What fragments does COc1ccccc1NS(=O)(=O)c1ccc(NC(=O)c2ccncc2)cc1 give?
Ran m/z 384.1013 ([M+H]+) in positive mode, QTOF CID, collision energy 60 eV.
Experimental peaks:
198.0792	678
197.0713	128	C12H9N2O+
169.0762	315	C11H9N2+
168.0677	27
123.0683	181	C7H9NO+
108.0447	999	C6H6NO+
106.0292	59	C6H4NO+
105.0447	31	C6H5N2+
93.0575	57	C6H7N+
80.0496	279	C5H6N+
79.0417	268	C5H5N+
Ion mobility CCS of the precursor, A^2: 187.2
